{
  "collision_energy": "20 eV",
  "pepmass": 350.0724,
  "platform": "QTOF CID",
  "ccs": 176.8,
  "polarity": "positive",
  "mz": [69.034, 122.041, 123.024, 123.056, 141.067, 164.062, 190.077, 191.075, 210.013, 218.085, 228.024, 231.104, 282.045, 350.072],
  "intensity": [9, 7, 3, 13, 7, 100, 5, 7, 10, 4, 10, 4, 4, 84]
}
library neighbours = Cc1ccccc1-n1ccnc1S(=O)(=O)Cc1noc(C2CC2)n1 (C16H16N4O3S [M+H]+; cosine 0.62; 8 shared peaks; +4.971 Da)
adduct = [M+H]+
formula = C14H12FN5O3S
smiles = n1c(CS(=O)(=O)c2nnc(-c3ccccc3F)[nH]2)noc1C1CC1
name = 5-cyclopropyl-3-({[5-(2-fluorophenyl)-4H-1,2,4-triazol-3-yl]sulfonyl}methyl)-1,2,4-oxadiazole
